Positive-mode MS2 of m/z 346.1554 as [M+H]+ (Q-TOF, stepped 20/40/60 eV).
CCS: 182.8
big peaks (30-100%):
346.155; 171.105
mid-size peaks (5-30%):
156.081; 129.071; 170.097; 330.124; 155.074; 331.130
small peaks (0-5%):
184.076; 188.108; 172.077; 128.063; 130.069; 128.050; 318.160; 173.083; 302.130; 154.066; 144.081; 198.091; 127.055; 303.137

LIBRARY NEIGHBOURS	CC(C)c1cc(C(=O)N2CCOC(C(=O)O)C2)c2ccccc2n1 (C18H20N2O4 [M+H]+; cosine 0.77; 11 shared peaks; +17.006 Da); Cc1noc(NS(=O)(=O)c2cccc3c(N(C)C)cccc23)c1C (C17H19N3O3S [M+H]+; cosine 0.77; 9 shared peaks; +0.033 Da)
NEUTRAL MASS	345.1477
FORMULA	C21H19N3O2
FRAGMENTS	171.105 C12H13N+, 170.097 C12H12N+, 156.081 C11H10N+
SMILES	Cc1nc2cc(NC(=O)c3cc(C(C)C)nc4ccccc34)ccc2o1
